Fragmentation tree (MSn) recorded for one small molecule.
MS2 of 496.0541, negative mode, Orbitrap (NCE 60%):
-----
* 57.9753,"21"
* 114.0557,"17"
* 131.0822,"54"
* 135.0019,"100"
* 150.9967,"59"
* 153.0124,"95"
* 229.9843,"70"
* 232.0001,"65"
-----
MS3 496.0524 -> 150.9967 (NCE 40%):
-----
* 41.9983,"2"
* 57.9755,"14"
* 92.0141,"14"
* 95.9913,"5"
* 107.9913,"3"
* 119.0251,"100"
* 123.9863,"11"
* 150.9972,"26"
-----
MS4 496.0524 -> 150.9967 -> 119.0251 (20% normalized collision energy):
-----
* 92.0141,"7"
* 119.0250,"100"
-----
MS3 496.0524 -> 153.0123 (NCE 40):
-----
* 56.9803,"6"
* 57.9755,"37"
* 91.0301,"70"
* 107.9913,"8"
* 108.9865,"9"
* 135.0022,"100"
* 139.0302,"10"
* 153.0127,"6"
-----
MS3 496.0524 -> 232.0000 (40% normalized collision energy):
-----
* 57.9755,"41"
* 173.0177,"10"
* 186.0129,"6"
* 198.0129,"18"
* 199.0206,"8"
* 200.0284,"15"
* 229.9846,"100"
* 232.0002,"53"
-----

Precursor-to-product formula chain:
C17H18N7O5S3- -(C11H15N5O4S2)-> C6H3N2OS- -(S)-> C6H3N2O-
C17H18N7O5S3- -(C11H13N5O4S2)-> C6H5N2OS-
Q: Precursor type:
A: [M-H]-
Q: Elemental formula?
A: C17H19N7O5S3
Q: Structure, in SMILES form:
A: NC(N)=NCCCC(NC(=O)c1sccc1NS(=O)(=O)c1cccc2nsnc12)C(=O)O
